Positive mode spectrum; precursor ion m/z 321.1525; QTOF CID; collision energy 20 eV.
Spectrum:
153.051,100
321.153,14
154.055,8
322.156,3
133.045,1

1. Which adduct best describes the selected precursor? [M+H]+
2. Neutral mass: 320.1449
3. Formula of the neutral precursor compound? C16H18F2N4O
4. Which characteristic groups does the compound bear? alcohol, tertiary amine, benzene ring, pyrrolidine, aryl fluoride
5. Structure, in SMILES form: OC1(Cn2ccnn2)CCN(CC=Cc2ccc(F)cc2F)C1
